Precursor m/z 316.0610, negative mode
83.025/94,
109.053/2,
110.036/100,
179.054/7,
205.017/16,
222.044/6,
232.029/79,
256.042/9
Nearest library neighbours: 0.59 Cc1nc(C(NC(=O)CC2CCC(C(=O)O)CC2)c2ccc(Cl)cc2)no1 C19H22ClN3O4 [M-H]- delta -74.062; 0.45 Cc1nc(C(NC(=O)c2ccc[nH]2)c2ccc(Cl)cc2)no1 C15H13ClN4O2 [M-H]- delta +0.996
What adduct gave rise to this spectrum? [M-H]-
Formulas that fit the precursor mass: C14H12ClN5O2 (+1.0 ppm), C13H20NO2PS2 (+3.1 ppm), C8H13F2N3O8 (+3.8 ppm), C8H17Cl2N5O4 (+7.9 ppm), C9H14F3N3O4S (+8.1 ppm); 67 CHNOPSFCl formulas within 10 ppm
Formula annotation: C14H12ClN5O2
What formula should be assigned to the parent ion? C14H11ClN5O2-
MS2 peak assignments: 232.029 C11H7ClN3O-, 110.036 C4H4N3O-, 83.025 C3H3N2O-
Annotated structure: Cc1nc(C(NC(=O)c2cc[nH]n2)c2ccc(Cl)cc2)no1
MS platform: Bruker timsTOF Pro 2
CE: 20 eV
CCS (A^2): 171.3
